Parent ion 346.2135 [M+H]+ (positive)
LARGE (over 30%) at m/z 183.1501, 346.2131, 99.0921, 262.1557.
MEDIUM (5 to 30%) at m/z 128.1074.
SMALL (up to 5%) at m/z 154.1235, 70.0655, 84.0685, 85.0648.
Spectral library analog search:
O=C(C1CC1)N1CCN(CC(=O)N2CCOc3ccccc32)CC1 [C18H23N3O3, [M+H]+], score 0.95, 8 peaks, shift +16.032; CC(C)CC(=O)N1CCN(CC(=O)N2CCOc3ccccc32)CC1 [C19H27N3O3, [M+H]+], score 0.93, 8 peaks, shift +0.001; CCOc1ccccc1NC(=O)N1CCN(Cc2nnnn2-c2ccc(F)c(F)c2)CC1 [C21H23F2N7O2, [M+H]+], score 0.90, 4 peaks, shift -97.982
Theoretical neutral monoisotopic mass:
345.2052
Formulas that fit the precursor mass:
C9H28FN9O2S (-2.5 ppm), C10H29FN7O3P (+2.5 ppm), C19H27N3O3 (+2.8 ppm), C16H28F5NO (-8.3 ppm); 27 CHNOPSFCl formulas within 10 ppm
Which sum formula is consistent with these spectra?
C19H27N3O3
Major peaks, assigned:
262.1557 C14H20N3O2+, 183.1501 C10H19N2O+, 154.1235 C9H16NO+, 128.1074 C7H14NO+, 99.0921 C5H11N2+
Substructures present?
amide; tertiary amine; benzene ring; piperazine
Annotated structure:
CCCCC(=O)N1CCN(CC(=O)N2CCOc3ccccc32)CC1
Instrument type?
Bruker timsTOF Pro 2
Energy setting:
stepped 20/40/60 eV
Collision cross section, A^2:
193.2
